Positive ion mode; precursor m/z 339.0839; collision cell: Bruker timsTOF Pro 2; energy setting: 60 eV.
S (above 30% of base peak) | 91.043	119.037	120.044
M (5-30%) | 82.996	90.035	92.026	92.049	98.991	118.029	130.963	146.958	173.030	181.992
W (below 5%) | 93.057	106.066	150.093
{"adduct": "[M+H]+", "formula": "C15H18N2O3S2", "smiles": "CCN(CC)C(=O)c1ccc(NS(=O)(=O)c2cccs2)cc1", "name": "N,N-diethyl-4-(thiophene-2-sulfonamido)benzamide"}
